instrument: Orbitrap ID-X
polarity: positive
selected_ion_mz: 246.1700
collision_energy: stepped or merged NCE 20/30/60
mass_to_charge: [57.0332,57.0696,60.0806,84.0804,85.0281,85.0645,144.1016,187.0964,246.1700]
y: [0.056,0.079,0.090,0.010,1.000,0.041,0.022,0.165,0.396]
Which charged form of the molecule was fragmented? [M]+
State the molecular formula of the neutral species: C12H24NO4+
Likely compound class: Quaternary ammonium salts
Which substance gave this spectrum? isovaleryl-l-carnitine
Which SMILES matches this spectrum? O=C(O)CC(C[N+](C)(C)C)OC(=O)CC(C)C
In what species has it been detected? Panax ginseng
